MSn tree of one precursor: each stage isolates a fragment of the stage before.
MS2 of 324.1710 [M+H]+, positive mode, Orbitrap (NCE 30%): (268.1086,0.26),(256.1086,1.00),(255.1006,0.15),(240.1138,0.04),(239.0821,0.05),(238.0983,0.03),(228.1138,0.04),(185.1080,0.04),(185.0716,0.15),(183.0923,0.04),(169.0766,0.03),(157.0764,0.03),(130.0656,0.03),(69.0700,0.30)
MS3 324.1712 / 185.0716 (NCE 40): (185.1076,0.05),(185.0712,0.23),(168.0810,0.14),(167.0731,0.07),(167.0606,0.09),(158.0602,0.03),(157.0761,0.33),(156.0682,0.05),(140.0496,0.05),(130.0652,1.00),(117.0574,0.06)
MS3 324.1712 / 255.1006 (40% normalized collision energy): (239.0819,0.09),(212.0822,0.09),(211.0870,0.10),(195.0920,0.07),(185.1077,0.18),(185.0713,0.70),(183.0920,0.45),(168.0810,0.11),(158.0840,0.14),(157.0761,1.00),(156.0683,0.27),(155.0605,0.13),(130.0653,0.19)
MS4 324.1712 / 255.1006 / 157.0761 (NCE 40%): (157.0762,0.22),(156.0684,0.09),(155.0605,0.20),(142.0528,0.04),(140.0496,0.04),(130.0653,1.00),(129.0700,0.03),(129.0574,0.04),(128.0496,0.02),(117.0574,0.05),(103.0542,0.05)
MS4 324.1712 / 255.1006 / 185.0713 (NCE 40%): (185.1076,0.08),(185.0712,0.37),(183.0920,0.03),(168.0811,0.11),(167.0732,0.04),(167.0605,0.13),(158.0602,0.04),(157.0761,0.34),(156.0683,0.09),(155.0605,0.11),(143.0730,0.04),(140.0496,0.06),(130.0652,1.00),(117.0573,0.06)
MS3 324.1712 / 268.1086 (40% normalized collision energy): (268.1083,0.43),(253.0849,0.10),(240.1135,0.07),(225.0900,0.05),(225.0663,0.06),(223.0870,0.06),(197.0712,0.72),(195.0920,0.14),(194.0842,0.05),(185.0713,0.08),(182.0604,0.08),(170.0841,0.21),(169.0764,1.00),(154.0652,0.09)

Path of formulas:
C19H22N3O2+, minus C8H13NO gives C11H9N2O+
C19H22N3O2+, minus C5H9 gives C14H13N3O2+, minus C4H4NO2 gives C10H9N2+
C19H22N3O2+, minus C5H9 gives C14H13N3O2+, minus C3H4NO gives C11H9N2O+
C19H22N3O2+, minus C4H8 gives C15H14N3O2+
Q: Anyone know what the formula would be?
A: C19H21N3O2
Q: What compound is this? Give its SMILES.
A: C1(=O)NC(=Cc2c(C(C)(C)C=C)[nH]c3ccccc23)C(=O)NC1C
Q: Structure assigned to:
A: neoechinulin A
Q: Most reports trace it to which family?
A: Trichocomaceae
